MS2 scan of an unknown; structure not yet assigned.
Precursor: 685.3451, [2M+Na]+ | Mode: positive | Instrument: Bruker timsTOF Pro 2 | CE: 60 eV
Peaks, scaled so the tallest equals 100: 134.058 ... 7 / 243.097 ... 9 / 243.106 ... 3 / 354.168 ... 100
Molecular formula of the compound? C19H25NO4
Write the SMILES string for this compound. Cc1ccccc1C1(C(=O)N2CCCC2CC(=O)O)CCOCC1
